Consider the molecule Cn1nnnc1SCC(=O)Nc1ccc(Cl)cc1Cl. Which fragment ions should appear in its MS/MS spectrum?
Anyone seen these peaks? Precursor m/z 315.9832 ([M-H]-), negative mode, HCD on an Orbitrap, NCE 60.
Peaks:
"Product m/z","intensity"
"55.0296","100"
"115.0077","67"
"42.0092","64"
"40.0062","10"
"198.9587","5"
